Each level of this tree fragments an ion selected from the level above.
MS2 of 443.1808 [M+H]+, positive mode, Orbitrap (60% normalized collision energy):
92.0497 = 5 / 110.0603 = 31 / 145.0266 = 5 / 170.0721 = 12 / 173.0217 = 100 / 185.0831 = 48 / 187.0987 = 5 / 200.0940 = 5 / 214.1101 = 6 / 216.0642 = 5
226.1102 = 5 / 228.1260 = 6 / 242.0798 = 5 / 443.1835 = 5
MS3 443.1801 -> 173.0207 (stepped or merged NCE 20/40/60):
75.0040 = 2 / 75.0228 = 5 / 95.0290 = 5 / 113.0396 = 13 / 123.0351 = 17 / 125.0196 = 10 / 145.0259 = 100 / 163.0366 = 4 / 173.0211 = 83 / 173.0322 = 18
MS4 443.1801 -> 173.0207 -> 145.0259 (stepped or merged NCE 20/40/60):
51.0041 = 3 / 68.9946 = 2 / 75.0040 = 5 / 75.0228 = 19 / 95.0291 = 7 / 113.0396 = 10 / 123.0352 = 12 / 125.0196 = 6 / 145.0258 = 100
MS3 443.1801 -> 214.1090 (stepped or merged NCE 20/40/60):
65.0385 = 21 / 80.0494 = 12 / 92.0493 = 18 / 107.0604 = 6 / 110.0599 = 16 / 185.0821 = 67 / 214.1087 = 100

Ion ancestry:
C22H22F3N6O+ -(C11H10F3NO)-> C11H12N5+
Formula: C22H21F3N6O
Smiles: Cc1cccc(Nc2ccc(N3CCN(C(=O)c4cccc(C(F)(F)F)c4)CC3)nn2)n1
